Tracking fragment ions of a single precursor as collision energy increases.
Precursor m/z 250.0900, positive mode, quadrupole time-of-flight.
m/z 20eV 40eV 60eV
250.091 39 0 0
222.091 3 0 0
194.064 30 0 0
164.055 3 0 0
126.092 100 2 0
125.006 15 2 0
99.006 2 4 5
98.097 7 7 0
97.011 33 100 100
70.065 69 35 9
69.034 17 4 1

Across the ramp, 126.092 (C7H12NO+) is the base peak at the low end and 97.011 (C5H5S+) at the high end.
1. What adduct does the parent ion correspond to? [M+H-H2O]+
2. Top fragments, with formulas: 194.064 C10H12NOS+; 126.092 C7H12NO+; 125.006 C6H5OS+; 97.011 C5H5S+; 70.065 C4H8N+; 69.034 C4H5O+
3. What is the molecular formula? C13H17NO3S
4. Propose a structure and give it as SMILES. CC(CN(C(=O)Cc1ccsc1)C1CC1)C(=O)O
5. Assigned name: 3-[N-cyclopropyl-2-(thiophen-3-yl)acetamido]-2-methylpropanoic acid
